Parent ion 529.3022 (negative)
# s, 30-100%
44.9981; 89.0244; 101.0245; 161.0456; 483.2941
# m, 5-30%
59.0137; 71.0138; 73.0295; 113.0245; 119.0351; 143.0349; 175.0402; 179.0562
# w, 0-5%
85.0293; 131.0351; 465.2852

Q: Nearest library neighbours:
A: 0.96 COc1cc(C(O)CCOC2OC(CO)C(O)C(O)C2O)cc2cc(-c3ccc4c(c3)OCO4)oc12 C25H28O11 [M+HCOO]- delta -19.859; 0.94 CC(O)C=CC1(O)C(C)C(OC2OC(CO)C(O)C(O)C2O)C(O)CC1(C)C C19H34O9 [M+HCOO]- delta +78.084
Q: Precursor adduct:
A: [M+HCOO]-
Q: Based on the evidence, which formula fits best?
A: C26H44O8
Q: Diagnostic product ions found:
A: 113.0245 = hexuronic-acid or hexose ring fragment; 59.0137 = acetate or sugar cross-ring ion
Q: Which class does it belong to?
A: Terpene glycosides
Q: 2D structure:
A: C=C1C(OC2OC(CO)C(O)C(O)C2O)CC2C(C)(C)C(O)CCC2(C)C1CCC(C)=CCO
Q: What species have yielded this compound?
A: Acanthospermum hispidum
Q: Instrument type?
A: Orbitrap ID-X
Q: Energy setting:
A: NCE 30%
